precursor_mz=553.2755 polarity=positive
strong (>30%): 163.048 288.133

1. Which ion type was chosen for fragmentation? [2M+Na]+
2. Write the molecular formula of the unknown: C13H19N3O3
3. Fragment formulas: 288.133 C13H19N3NaO3+
4. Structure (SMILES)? Cc1cc(C(=O)N2CCCC(C)C2C(=O)O)nn1C
5. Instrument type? Bruker timsTOF Pro 2
6. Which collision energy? 40 eV
7. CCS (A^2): 229.3
